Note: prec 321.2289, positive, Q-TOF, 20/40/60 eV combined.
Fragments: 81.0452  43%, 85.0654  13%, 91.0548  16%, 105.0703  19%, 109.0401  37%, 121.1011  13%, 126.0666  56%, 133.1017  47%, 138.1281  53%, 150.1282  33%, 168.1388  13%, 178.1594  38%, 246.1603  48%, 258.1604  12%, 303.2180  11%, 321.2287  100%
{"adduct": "[M+H]+", "formula": "C17H28N4O2", "smiles": "C(C)(C)C1N(CC)CC12CC(O)C(NC(=O)Cc1ccn[nH]1)C2"}
